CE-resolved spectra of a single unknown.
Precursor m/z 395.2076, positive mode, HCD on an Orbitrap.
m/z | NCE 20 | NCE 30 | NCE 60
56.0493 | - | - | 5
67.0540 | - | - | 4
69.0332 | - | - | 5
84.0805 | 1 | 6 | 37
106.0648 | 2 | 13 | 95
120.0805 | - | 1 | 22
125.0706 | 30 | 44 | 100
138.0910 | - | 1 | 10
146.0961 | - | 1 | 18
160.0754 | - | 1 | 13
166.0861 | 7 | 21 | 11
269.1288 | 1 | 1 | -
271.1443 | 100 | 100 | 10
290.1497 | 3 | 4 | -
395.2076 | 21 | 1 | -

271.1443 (C16H19N2O2+) dominates at low energy and 125.0706 (C6H9N2O+) at high energy.
ADDUCT	[M+H]+
FRAGMENTS	271.1443 C16H19N2O2+; 166.0861 C9H12NO2+; 160.0754 C10H10NO+; 146.0961 C10H12N+; 125.0706 C6H9N2O+; 120.0805 C8H10N+; 106.0648 C7H8N+; 84.0805 C5H10N+
FORMULA	C22H26N4O3
SMILES	CCc1cnc(OC2CCN(C(=O)C3CC(=O)N(c4ccccc4)C3)CC2)nc1
